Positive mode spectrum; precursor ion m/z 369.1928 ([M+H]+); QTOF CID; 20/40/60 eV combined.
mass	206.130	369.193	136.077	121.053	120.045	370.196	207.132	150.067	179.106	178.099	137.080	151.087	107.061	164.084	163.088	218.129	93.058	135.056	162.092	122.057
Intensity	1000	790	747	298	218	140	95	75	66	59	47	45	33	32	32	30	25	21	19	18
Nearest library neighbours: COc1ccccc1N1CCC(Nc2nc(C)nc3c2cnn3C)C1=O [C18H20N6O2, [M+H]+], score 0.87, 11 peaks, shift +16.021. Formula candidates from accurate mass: C12H26ClFN8O2 (+1.1 ppm), C20H24N4O3 (+1.9 ppm), C17H31ClF2N2S (-2.5 ppm); 60 CHNOPSFCl formulas within 10 ppm. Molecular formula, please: C20H24N4O3. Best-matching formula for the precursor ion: C20H25N4O3+. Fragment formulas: 206.130 C11H16N3O+; 178.099 C9H12N3O+; 150.067 C7H8N3O+; 136.077 C8H10NO+; 120.045 C7H6NO+. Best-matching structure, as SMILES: CCn1cnc2c(c1=O)CCN(C1CCN(c3ccccc3OC)C1=O)C2.
